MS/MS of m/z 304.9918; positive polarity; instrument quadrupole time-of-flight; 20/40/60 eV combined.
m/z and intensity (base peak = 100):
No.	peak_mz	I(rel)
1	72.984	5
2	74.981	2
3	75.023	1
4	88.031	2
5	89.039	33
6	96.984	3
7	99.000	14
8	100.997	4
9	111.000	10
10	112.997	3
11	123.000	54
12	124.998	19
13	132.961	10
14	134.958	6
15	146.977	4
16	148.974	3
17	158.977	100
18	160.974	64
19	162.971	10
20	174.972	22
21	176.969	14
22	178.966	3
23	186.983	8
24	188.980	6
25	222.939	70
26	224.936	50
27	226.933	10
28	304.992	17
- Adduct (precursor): [M+H]+
- What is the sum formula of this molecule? C11H10Cl2N2O2S
- Deduced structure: Cc1ccn(S(=O)(=O)c2ccc(Cl)c(C)c2Cl)n1
